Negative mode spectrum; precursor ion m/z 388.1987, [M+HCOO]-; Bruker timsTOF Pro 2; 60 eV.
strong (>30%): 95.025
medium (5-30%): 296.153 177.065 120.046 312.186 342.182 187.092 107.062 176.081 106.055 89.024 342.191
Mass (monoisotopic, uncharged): 343.2008. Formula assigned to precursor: C19H26N5O4-. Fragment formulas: 296.153 C16H18N5O-, 177.065 C9H9N2O2-, 95.025 C4H3N2O-. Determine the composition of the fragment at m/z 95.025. C4H3N2O-. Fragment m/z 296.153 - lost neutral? C3H8O3. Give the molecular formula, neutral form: C18H25N5O2. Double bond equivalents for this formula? 9. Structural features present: amide, piperidine, pyrazole. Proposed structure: Cn1nccc1C1CCN(C(=O)C2CCCOC2c2cn[nH]c2)CC1.
